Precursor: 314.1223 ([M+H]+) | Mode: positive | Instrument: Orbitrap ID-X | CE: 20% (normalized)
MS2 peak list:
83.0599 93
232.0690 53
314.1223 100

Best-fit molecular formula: C13H14F3N5O
Functional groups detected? amide; imidazole; pyrimidine; trifluoromethyl
Structure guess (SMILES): Cc1nc(C(=O)NCCn2ccnc2C)cc(C(F)(F)F)n1
